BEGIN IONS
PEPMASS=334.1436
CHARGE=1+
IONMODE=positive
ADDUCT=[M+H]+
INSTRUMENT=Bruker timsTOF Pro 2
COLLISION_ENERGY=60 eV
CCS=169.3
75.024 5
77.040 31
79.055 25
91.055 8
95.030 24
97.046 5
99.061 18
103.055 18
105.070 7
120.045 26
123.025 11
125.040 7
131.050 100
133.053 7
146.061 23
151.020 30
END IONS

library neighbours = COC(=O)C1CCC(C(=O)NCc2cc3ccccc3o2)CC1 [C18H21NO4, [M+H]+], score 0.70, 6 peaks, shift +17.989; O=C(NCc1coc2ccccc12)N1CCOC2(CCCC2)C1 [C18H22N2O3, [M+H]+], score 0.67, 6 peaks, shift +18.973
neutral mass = 333.1352
formula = C16H19F4NO2
smiles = CCOc1ccccc1C(F)(F)C(=O)NCC1CCC(F)(F)C1
